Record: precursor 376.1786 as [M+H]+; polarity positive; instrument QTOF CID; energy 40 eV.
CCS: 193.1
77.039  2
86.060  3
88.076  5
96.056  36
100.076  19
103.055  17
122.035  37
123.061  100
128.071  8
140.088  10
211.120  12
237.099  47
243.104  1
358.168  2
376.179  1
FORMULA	C18H22FN5O3
SMILES	O=C(NCCc1cccc(F)c1)Nc1ccn(CC(=O)N2CCOCC2)n1
